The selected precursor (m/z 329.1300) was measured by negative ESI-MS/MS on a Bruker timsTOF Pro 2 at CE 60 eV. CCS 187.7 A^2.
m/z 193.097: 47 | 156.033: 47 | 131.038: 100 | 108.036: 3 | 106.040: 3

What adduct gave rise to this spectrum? [M-H]-. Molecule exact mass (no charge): 330.1380. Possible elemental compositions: C18H19FN2O3 (-2.1 ppm), C12H26O8S (+7.4 ppm), C10H18N8O5 (-8.3 ppm); 59 CHNOPSFCl formulas within 10 ppm. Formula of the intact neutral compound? C18H19FN2O3. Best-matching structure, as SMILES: O=C(Nc1cc(-c2ccccc2F)on1)C1CC1C1CCOCC1. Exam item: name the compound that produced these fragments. rac-(1R,2S)-N-[5-(2-fluorophenyl)-1,2-oxazol-3-yl]-2-(oxan-4-yl)cyclopropane-1-carboxamide.
